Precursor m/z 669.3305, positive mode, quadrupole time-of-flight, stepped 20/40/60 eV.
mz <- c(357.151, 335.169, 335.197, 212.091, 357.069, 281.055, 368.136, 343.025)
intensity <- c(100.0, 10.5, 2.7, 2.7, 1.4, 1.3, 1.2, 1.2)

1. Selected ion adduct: [2M+H]+
2. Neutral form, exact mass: 334.1605
3. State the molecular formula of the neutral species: C17H20F2N4O
4. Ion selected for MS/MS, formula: C34H41F4N8O2+
